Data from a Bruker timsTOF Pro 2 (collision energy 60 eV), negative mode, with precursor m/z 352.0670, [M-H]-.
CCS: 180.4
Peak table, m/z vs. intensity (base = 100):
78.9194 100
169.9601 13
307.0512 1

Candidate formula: C15H20BrN3O2
Diagnostic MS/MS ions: 78.9194 = bromide
Detected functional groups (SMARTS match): amide, tertiary amine, benzene ring, piperidine, aryl bromide
Can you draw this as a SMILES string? CC(C(N)=O)N1CCC(C(=O)Nc2ccc(Br)cc2)CC1
What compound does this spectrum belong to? N-(4-bromophenyl)-1-(1-carbamoylethyl)piperidine-4-carboxamide
